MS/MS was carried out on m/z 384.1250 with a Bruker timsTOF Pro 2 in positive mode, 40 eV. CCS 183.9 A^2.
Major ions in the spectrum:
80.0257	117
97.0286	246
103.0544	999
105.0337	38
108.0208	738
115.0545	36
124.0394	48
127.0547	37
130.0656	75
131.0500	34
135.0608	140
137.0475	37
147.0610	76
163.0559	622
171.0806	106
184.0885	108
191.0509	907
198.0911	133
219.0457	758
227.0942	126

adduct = [M+H]+
precursor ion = C21H19FNO5+
fragments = 219.0457 C12H8FO3+; 191.0509 C11H8FO2+; 103.0544 C8H7+
formula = C21H18FNO5
groups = carboxylic acid; amide; benzene ring; furan; aryl fluoride
smiles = O=C(NCC(C(=O)O)c1ccccc1)c1ccc(COc2ccc(F)cc2)o1
